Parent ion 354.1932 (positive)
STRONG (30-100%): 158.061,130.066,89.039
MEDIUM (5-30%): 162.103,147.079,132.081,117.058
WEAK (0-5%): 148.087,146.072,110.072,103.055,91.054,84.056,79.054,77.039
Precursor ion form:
[M+H]+
Formula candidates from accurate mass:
C16H24FN5O3 (-1.1 ppm), C19H23N5O2 (+2.1 ppm), C19H31NOS2 (+3.4 ppm), C16H27ClF3N3 (+3.9 ppm), C13H25F2N5O4 (-4.4 ppm); 34 CHNOPSFCl formulas within 10 ppm
What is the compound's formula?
C19H23N5O2
Formula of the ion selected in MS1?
C19H24N5O2+
Which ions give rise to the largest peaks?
158.061 C10H8NO+, 130.066 C9H8N+, 117.058 C8H7N+
Enter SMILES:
Cn1cnnc1C1CC(O)C(CNC(=O)c2cc3ccccc3n2C)C1
MS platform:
Bruker timsTOF Pro 2
Collision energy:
60 eV
Collision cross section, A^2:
188.6
